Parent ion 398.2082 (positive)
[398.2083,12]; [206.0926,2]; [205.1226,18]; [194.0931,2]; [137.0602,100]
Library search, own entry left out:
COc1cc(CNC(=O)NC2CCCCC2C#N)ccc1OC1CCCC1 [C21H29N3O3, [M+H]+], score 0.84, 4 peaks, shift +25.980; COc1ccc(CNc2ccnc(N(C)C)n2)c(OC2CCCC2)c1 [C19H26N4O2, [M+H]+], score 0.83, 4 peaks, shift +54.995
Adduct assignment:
[M+H]+
Mass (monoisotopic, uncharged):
397.2002
Possible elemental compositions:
C22H27N3O4 (+1.9 ppm), C17H36ClN3OS2 (+5.3 ppm), C12H28F5N7S (-9.5 ppm); 72 CHNOPSFCl formulas within 10 ppm
Assigned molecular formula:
C22H27N3O4
Annotation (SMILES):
COc1cc(CNC(=O)c2ncoc2C2C3CNC2C3)ccc1OC1CCCC1
MS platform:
Bruker timsTOF Pro 2
Energy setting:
20 eV
CCS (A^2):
193.2
